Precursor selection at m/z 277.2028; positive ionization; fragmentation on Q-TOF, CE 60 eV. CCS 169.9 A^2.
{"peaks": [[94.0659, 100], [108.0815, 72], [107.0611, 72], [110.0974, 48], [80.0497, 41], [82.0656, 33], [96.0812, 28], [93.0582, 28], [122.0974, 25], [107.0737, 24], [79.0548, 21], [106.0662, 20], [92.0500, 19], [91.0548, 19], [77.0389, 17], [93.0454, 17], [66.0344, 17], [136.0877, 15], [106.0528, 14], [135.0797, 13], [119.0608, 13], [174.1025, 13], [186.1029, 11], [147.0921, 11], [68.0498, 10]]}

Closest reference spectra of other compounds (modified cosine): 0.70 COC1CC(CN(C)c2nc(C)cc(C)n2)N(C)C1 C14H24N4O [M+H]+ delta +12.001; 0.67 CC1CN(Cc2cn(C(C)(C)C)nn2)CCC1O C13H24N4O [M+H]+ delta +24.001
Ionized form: [M+H]+
Deduce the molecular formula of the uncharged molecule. C15H24N4O
Fragmentation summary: 110.0974 C7H12N+, 108.0815 C7H10N+, 107.0611 C6H7N2+, 96.0812 C6H10N+, 94.0659 C6H8N+, 93.0582 C6H7N+, 82.0656 C5H8N+, 80.0497 C5H6N+
Hydrogen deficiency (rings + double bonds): 6
In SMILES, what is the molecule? COCc1nc(C)cc(N2CC3CCN(C)CC3C2)n1
